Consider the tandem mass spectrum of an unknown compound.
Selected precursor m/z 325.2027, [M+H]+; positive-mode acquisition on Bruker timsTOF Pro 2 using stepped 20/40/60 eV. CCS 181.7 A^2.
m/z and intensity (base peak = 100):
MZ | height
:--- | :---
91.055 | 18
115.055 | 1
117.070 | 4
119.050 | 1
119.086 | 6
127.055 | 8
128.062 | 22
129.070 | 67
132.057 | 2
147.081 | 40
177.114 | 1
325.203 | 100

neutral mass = 324.1950
precursor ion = C19H25N4O+
fragments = 147.081 C10H11O+, 129.070 C10H9+, 128.062 C10H8+, 127.055 C10H7+, 119.086 C9H11+, 117.070 C9H9+, 91.055 C7H7+
diagnostic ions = 91.055 = benzyl/tropylium
formula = C19H24N4O
rdbe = 10
groups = amide, benzene ring
smiles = CCCc1ccccc1C(=O)N1CCn2c(CC3CC3)nnc2C1
